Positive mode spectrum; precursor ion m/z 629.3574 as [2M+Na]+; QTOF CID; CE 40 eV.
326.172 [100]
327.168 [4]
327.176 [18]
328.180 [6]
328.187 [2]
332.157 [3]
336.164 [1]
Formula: C18H25NO3
Fragments: 326.172 C18H25NNaO3+
